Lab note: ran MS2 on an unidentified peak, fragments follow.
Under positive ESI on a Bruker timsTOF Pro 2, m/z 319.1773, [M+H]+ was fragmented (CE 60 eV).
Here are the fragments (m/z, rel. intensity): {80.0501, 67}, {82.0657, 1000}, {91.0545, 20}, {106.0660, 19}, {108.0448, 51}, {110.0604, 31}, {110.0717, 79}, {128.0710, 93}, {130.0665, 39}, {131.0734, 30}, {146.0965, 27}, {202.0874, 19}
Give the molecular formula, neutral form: C16H22N4O3
Translate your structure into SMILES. O=C(CC1CC1)NC1CC(C(=O)O)CC1n1cc(C2CC2)nn1
